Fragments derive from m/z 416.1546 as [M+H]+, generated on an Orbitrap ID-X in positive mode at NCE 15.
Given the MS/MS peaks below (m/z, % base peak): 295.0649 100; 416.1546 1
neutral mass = 415.1467
precursor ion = C23H22N5OS+
fragments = 295.0649 C15H11N4OS+
formula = C23H21N5OS
rdbe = 16
groups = amide, thioether, benzene ring, pyrazole
smiles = Cc1ccc(NC(=O)CSc2ccc(-c3ccc(-n4cccn4)cc3)nn2)c(C)c1
